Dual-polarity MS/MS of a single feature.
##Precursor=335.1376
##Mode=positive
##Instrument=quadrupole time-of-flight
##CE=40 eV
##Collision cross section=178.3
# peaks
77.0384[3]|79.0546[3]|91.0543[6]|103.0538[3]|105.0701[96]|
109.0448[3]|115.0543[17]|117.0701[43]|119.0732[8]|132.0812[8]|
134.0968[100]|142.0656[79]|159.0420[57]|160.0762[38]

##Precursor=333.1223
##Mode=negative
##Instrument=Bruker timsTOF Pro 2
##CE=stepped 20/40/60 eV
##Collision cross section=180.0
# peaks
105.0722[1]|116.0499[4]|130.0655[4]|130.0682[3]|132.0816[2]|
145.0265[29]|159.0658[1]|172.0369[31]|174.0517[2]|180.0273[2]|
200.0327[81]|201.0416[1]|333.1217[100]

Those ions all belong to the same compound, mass 334.1303 from 335.1376 as [M+H]+, 334.1296 from 333.1223 as [M-H]-.
Question: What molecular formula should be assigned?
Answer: C18H17F3N2O
Question: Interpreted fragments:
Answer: from the [M+H]+ precursor, 159.0420 C8H6F3+, 142.0656 C10H8N+, 134.0968 C9H12N+, 117.0701 C9H9+, 105.0701 C8H9+
Question: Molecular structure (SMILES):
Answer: O=C(NCc1cccc(C(F)(F)F)c1)N1CCc2ccccc2C1
